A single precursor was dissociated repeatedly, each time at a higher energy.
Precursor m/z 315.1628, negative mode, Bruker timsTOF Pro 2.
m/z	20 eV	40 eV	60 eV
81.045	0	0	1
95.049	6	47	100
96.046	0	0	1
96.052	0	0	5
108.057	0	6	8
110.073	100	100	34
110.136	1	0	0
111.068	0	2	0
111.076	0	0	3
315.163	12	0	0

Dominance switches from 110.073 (C5H8N3-) to 95.049 (C6H7O-) across the collision energy range.
ADDUCT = [M-H]-
FRAGMENTS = 110.073 C5H8N3-, 95.049 C6H7O-
FORMULA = C17H21FN4O
SMILES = Cc1cc(NC(=O)N2CCCC2Cc2ccc(F)cc2)n(C)n1
